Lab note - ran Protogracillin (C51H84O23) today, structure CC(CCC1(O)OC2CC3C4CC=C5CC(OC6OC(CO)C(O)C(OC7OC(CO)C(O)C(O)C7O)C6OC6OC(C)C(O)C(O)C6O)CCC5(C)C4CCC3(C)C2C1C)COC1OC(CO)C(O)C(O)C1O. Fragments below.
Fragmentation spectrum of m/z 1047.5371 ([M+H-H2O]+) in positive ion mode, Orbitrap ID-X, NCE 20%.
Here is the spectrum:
71.0489 15 C4H7O+
85.0282 69 C4H5O2+
115.0751 18
129.0544 77 C6H9O3+
145.0494 23 C6H9O4+
147.0649 58 C6H11O4+
163.0598 11 C6H11O5+
167.1066 34
253.1950 75
255.0862 10 C12H15O6+
271.2058 100
273.0970 16 C12H17O7+
283.2421 11
309.1182 29
397.3098 40
415.3204 88
